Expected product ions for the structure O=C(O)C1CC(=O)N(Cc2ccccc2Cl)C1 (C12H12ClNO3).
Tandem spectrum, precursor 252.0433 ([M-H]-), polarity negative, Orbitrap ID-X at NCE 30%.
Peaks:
#peak_mz|Abundance|assignment
252.0424|100|C12H11ClNO3-
222.0320|9|C11H9ClNO2-
208.0526|32|C11H11ClNO-
166.0058|26|C8H5ClNO-
114.0555|2|C5H8NO2-
99.0082|7|C4H3O3-
